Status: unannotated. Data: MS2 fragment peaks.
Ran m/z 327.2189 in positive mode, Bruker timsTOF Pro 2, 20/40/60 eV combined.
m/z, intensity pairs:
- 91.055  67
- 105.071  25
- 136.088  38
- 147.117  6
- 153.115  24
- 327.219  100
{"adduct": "[M+H]+", "formula": "C19H26N4O", "smiles": "Cc1nc2n(n1)CCCC2NC(=O)C(Cc1ccccc1)C(C)C", "name": "2-benzyl-3-methyl-N-{2-methyl-5H,6H,7H,8H-[1,2,4]triazolo[1,5-a]pyridin-8-yl}butanamide"}
